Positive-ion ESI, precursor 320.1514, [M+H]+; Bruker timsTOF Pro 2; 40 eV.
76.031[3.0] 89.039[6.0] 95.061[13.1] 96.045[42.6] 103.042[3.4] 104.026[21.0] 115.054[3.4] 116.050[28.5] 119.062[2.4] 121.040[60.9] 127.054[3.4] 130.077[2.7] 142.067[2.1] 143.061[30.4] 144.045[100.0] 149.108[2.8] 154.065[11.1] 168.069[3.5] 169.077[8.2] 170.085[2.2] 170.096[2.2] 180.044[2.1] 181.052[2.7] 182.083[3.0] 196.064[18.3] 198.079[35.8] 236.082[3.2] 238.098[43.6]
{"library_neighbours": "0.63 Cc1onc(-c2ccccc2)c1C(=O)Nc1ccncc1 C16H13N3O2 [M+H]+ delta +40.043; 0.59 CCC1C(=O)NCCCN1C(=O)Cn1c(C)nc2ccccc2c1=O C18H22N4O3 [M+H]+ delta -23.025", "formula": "C18H17N5O", "smiles": "O=C(c1ccc(-n2ccnn2)cc1)N(CC1CC1)c1cccnc1"}
